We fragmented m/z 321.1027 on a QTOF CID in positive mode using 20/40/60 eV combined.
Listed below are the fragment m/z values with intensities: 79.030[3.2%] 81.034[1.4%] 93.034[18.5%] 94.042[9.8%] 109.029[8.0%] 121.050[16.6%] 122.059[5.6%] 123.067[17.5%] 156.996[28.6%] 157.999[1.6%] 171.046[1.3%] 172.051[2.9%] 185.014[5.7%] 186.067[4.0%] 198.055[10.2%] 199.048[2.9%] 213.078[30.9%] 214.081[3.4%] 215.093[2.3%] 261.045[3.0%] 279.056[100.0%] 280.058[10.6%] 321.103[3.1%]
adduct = [M+H]+
formula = C14H16N4O3S
smiles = CC(C)Oc1ccc(S(=O)(=O)Nc2nn(C)cc2C#N)cc1
